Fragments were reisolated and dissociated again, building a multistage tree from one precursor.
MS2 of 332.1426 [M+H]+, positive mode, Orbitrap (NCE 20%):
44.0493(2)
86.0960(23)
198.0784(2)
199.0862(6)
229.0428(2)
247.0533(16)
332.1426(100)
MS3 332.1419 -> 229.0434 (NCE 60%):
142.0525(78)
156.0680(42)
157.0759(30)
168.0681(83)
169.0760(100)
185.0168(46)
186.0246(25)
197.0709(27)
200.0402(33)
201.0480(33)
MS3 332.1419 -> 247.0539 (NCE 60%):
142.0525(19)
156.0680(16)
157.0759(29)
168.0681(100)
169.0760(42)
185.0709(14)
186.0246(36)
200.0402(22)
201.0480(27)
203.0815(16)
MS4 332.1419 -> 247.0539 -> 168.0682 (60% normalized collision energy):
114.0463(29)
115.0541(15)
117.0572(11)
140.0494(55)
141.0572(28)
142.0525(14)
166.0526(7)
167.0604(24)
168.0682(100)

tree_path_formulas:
C17H22N3O2S+ -(C5H13NO)-> C12H9N2OS+
C17H22N3O2S+ -(C5H11N)-> C12H11N2O2S+ -(CH3O2S)-> C11H8N2+
Formula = C17H21N3O2S
Smiles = CCCCN1CN(c2ccc(C)cc2)c2ncccc2S1(=O)=O
Name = 2-BUTYL-4-(4-METHYLPHENYL)-3,4-DIHYDRO-2H-PYRIDO[2,3-E][1,2,4]THIADIAZINE 1,1-DIOXIDE
